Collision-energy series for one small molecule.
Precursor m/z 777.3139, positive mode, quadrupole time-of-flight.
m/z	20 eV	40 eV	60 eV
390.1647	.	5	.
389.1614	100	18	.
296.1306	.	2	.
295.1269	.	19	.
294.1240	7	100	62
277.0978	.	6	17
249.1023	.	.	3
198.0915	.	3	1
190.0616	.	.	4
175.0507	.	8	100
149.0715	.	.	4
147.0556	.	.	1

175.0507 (C9H7N2O2+) becomes the base peak at high energy, while 389.1614 (C22H21N4O3+) holds that role at low energy.
adduct: [2M+H]+
fragments: 389.1614 C22H21N4O3+, 294.1240 C17H16N3O2+, 277.0978 C17H13N2O2+, 175.0507 C9H7N2O2+
formula: C22H20N4O3
smiles: Cn1cc(C(=O)NCc2ccc(Cn3ccccc3=O)cc2)c(-c2ccoc2)n1
